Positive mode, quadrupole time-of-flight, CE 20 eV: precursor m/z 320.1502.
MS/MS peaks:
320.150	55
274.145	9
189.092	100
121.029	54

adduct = [M+H]+
formula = C17H21NO5
fragments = 274.145 C16H20NO3+; 189.092 C12H13O2+; 121.029 C7H5O2+
groups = carboxylic acid; amide; benzene ring; morpholine
smiles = O=C(O)C1CN(C(=O)c2ccc(OC3CCCC3)cc2)CCO1
name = 4-[4-(cyclopentyloxy)benzoyl]morpholine-2-carboxylic acid
